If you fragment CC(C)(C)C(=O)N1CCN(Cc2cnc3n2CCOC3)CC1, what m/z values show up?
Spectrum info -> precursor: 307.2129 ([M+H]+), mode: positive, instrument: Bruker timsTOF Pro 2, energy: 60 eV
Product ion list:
30-100%: m/z 81.0446 [C4H5N2+], 95.0609 [C5H7N2+], 109.0764 [C6H9N2+], 125.0715 [C6H9N2O+], 137.0714 [C7H9N2O+]
5-30%: m/z 67.0416 [C4H5N+], 68.0494 [C4H6N+], 80.0498 [C5H6N+], 82.0654 [C5H8N+], 92.0498 [C6H6N+], 99.0922 [C5H11N2+], 107.0611 [C6H7N2+], 110.0608 [C6H8NO+]
0-5%: m/z 66.0340 [C4H4N+], 70.0644 [C4H8N+], 72.0451 [C3H6NO+], 108.0686 [C6H8N2+]
